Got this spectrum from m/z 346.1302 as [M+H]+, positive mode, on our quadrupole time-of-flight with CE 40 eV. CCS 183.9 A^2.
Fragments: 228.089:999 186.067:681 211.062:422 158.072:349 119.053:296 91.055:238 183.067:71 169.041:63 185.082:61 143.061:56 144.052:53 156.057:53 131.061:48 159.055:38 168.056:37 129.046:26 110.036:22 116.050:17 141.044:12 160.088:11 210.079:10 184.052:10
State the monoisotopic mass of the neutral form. 345.1226. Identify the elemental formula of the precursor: C19H16N5O2+. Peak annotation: 228.089 C11H10N5O+, 211.062 C11H7N4O+, 185.082 C10H9N4+, 183.067 C10H7N4+, 91.055 C7H7+. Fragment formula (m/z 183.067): C10H7N4+. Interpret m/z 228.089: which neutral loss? C8H6O. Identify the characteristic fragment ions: 91.055 = benzyl/tropylium. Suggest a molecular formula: C19H15N5O2. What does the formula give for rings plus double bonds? 15. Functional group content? aniline nitrogen; benzene ring; pyrazole; pyrimidine. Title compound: 6-[(2,3-dihydro-1-benzofuran-3-yl)amino]-1-phenyl-1H,4H,5H-pyrazolo[3,4-d]pyrimidin-4-one. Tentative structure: O=c1[nH]c(NC2COc3ccccc32)nc2c1cnn2-c1ccccc1.
